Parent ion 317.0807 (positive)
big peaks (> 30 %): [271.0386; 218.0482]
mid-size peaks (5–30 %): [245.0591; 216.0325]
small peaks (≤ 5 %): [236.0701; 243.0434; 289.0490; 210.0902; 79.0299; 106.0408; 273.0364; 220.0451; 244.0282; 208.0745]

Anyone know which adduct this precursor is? [M+H]+. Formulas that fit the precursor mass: C11H14FN4O4P (-0.8 ppm), C8H12F4N6OS (+1.5 ppm), C15H13ClN4O2 (+2.3 ppm), C15H21ClOS2 (+3.8 ppm), C17H13FO5 (-4.0 ppm); 76 CHNOPSFCl formulas within 10 ppm. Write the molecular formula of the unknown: C15H13ClN4O2. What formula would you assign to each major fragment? 289.0490 C13H10ClN4O2+, 271.0386 C13H8ClN4O+, 245.0591 C12H10ClN4+, 243.0434 C12H8ClN4+. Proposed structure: CCOC(=O)Nc1c(-c2ccc(Cl)cc2)nc2ncccn12. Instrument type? Bruker timsTOF Pro 2. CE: 40 eV. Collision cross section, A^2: 172.6.
